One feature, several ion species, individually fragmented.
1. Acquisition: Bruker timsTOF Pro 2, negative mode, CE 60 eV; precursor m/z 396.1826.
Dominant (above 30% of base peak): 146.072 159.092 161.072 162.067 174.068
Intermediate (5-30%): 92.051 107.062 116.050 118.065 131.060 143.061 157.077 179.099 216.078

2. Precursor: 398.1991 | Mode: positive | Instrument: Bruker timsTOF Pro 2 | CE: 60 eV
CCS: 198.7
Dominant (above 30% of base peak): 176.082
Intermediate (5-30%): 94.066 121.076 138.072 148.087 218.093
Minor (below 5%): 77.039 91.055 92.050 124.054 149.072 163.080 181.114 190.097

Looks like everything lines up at 397.1899 from 396.1826 as [M-H]-, 397.1918 from 398.1991 as [M+H]+ neutral.
1. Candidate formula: C21H24FN5O2
2. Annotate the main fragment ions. from the [M-H]- precursor, 162.067 C8H8N3O-; 161.072 C9H9N2O-; 159.092 C10H11N2-; 157.077 C10H9N2-; 146.072 C8H8N3-
3. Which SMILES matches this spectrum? Cc1nc2cc(O)nn2c(C)c1CCC(=O)N1CCN(c2ccccc2F)CC1
